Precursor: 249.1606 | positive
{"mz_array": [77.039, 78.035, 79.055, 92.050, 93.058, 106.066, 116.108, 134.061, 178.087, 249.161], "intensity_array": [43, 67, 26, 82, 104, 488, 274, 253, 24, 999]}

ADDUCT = [M+H]+
FORMULA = C14H20N2O2
FRAGMENTS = 134.061 C8H8NO+; 116.108 C6H14NO+; 106.066 C7H8N+; 93.058 C6H7N+; 92.050 C6H6N+; 78.035 C5H4N+; 77.039 C6H5+
RDBE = 6
GROUPS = amide; pyridine; morpholine
SMILES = CCC1CN(C(=O)CCc2cccnc2)CCO1
INSTRUMENT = Bruker timsTOF Pro 2
COLLISION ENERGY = 20/40/60 eV combined
